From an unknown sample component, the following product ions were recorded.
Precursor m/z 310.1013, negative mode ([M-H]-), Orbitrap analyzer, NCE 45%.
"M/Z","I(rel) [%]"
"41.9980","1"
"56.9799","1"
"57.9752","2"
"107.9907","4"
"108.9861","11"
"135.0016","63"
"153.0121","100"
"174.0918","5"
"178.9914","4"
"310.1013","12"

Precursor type [M-H]-; M(neutral) = 310.1013 + 1.0073 = 311.1086 Da.
Formula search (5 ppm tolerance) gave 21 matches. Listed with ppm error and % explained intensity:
C16H19ClFNO2 -0.8 ppm, 94%
C17H17N3OS -2.1 ppm, 98%
C13H20ClF2NO3 -4.5 ppm, 94%
Fragment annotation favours C17H17N3OS, with a -2.1 ppm error and RDBE of 11.
With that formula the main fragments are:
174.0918 C11H12NO-, loss of C6H4N2S
135.0016 C6H3N2S-, loss of C11H13NO
Candidate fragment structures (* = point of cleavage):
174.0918 *C(=O)Nc1ccccc1C(C)CC
135.0016 *c1ccc2nsnc2c1
Output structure CCC(C)c1ccccc1NC(=O)c1ccc2nsnc2c1, formula C17H17N3OS.
